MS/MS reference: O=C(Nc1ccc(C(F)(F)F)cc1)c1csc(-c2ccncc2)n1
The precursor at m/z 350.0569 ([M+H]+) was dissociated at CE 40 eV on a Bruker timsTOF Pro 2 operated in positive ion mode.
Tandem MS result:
350.058 857
330.051 114
189.012 999
188.029 51
163.033 86
162.025 183
161.017 49
143.031 103
123.014 174
107.037 64
105.045 527
79.043 128
